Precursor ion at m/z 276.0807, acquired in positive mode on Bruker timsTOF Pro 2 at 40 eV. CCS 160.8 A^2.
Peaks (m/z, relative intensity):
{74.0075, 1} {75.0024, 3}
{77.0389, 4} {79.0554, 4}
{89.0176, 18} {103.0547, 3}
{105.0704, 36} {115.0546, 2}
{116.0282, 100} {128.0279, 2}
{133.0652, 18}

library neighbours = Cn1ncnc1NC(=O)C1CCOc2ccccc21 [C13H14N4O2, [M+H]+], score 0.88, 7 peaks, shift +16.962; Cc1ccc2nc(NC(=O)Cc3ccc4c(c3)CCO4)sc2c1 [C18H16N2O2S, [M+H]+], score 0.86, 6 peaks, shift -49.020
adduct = [M+H]+
neutral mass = 275.0728
formula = C13H13N3O2S
precursor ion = C13H14N3O2S+
fragments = 133.0652 C9H9O+; 116.0282 C3H6N3S+; 105.0704 C8H9+
name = N-(3-methyl-1,2,4-thiadiazol-5-yl)-3,4-dihydro-2H-1-benzopyran-3-carboxamide
smiles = Cc1nsc(NC(=O)C2COc3ccccc3C2)n1
